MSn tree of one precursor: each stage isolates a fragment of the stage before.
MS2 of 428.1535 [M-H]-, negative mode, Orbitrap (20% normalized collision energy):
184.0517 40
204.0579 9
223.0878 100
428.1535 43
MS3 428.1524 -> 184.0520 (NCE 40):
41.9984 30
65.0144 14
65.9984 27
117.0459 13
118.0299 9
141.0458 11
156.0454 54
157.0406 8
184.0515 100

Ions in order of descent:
C24H19FN5O2- -(C14H13FN2O)-> C10H6N3O-
Q: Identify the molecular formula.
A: C24H20FN5O2
Q: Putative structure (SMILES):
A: CC(NC(=O)c1cn[nH]c1-c1ccccc1F)c1ccc(NC(=O)c2ccncc2)cc1
